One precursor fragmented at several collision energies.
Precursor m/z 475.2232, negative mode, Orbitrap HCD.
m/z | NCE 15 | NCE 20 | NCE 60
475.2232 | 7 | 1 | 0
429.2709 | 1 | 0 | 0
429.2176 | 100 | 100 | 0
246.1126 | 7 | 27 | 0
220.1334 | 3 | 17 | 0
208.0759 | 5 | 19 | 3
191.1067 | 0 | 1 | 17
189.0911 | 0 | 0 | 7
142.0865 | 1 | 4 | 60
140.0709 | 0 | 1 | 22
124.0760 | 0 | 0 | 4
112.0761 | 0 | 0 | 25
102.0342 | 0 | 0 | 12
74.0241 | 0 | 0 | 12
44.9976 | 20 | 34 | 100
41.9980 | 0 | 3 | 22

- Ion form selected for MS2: [M+HCOO]-
- Which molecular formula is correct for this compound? C27H30N2O3
- Top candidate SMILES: O=C(NCC(O)(c1ccccc1)C1CCOCC1)NC(c1ccccc1)c1ccccc1
